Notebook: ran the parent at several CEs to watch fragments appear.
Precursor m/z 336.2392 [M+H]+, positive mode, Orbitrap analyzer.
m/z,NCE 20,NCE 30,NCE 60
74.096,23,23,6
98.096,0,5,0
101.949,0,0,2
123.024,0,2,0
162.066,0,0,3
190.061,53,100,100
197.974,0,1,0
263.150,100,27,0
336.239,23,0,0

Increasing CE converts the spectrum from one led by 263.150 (C13H19N4O2+) to one led by 190.061 (C9H8N3O2+).
FRAGMENTS	263.150 C13H19N4O2+, 190.061 C9H8N3O2+, 74.096 C4H12N+
FORMULA	C17H29N5O2
SMILES	CCN(CC)C(=O)Nc1cc(NC(=O)N(CC)CC)c(C)nc1C
